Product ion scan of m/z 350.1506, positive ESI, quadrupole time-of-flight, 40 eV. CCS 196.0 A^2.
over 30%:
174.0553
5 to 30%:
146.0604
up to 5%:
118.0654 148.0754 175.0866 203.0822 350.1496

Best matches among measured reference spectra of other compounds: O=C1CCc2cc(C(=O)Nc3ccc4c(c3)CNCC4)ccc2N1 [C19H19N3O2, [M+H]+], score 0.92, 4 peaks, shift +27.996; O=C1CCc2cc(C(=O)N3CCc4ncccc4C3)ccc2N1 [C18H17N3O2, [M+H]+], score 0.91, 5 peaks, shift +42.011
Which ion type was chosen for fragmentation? [M+H]+
Mass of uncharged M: 349.1426
Write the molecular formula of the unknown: C20H19N3O3
Assigned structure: c12cc(C(=O)Nc3ccc(N4CCCC4=O)cc3)ccc1NC(=O)CC2
